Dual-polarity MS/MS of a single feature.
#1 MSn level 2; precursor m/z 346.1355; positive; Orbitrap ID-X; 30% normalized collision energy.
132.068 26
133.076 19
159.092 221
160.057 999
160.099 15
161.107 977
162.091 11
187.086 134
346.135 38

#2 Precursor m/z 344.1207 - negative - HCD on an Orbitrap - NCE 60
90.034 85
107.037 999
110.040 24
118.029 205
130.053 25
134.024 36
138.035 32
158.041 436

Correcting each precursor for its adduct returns 345.1282 from 346.1355 as [M+H]+; 345.1280 from 344.1207 as [M-H]-.
1. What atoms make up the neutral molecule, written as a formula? C18H17F2N3O2
2. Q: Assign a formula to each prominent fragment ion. from the [M-H]- precursor, 134.024 C7H4NO2-; 118.029 C7H4NO-; 107.037 C6H5NO-; 90.034 C6H4N-
3. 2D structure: CCn1cc(NC(=O)Nc2ccc(OC(F)F)cc2)c2ccccc21
